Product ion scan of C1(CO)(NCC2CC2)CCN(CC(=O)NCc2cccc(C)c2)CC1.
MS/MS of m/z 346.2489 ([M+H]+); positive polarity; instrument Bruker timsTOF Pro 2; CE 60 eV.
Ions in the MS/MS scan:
69.070 23
77.039 102
79.054 136
82.065 21
83.049 65
94.065 31
95.073 26
96.081 177
97.065 183
98.097 36
103.055 67
105.070 999
108.081 100
126.092 176
Collision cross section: 190.0
